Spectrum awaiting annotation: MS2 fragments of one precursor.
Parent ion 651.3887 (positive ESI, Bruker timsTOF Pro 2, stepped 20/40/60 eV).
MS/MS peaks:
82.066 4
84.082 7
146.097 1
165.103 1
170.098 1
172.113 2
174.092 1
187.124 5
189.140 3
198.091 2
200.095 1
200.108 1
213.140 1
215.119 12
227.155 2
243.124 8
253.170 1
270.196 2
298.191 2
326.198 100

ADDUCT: [2M+H]+
FORMULA: C18H23N5O
SMILES: Cc1ccc2c(c1)N(C(=O)c1nnn(C3CCNCC3)c1C)CC2
